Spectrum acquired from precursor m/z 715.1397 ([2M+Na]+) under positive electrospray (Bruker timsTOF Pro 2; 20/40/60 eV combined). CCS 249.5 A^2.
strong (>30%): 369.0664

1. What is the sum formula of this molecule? C14H19ClN2O4S
2. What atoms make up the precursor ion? C28H38Cl2N4NaO8S2+
